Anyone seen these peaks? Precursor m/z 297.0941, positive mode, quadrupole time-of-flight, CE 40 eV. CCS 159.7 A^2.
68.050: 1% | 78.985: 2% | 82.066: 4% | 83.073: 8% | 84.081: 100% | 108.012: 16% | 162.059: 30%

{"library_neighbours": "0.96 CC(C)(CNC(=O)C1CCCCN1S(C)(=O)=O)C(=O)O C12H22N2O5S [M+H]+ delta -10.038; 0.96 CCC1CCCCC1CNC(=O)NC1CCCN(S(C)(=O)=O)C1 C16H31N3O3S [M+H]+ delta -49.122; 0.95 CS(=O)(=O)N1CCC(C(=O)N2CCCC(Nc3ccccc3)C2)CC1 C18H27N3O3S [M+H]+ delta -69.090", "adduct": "[M+H]+", "candidate_formulas": "C18H16O2S (-0.9 ppm), C10H20N2O4S2 (+1.3 ppm), C7H16ClF3N4O3 (+1.8 ppm); 46 CHNOPSFCl formulas within 10 ppm", "formula": "C10H20N2O4S2", "precursor_ion": "C10H21N2O4S2+", "fragments": "162.059 C6H12NO2S+; 108.012 C2H6NO2S+; 84.081 C5H10N+", "smiles": "CC1(S(=O)(=O)NC2CCCN(S(C)(=O)=O)C2)CC1"}
